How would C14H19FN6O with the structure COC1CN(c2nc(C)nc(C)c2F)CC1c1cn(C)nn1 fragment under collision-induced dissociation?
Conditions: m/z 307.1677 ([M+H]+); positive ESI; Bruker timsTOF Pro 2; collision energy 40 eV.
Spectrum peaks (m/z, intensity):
# STRONG, 30-100%
154.078 [C7H9FN3+]	194.109 [C10H13FN3+]
# MEDIUM, 5-30%
126.059 [C6H7FN2+]	142.077 [C6H9FN3+]	166.078 [C8H9FN3+]	178.079 [C9H9FN3+]	179.088	183.081	186.090	187.098	191.073	201.114	206.103	213.114	227.130	233.120
